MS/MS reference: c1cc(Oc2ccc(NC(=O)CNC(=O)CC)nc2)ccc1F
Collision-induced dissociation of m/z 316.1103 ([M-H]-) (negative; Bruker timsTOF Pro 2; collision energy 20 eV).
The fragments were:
- DOMINANT (30-100%): 203.0627, 260.0845, 316.1110
- INTERMEDIATE (5-30%): 112.0401, 243.0580
- MINOR (0-5%): 108.0329
Ion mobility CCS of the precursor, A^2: 193.6
